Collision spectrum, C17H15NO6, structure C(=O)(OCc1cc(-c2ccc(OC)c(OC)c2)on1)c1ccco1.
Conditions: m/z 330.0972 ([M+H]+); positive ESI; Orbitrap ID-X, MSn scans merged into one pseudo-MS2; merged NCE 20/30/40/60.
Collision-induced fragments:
+++ (30-100%): m/z 330.0972 190.0862 175.0627 95.0126
++ (5-30%): m/z 218.0814 132.0442 104.0493 77.0384
